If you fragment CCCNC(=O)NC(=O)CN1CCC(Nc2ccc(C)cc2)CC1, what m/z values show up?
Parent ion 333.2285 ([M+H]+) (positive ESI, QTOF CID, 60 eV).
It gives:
84.0814 [69] = C5H10N+
85.0403 [38] = C3H5N2O+
96.0815 [100] = C6H10N+
134.0977 [49] = C9H12N+
139.0877 [61] = C7H11N2O+
145.0776 [53]
145.0891 [29] = C10H11N+
160.1138 [32] = C11H14N+
Ion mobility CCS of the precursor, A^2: 192.1
